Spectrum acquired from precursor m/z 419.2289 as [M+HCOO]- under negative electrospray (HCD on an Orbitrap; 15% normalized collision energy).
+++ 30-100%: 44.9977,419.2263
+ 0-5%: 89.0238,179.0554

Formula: C19H34O7
Fragments: 44.9977 CHO2-
Rdbe: 3
Groups: alcohol; glycoside
Smiles: CC1=C(CCC(C)OC2OC(CO)C(O)C(O)C2O)C(C)(C)CC(O)C1
Name: Linarionoside B
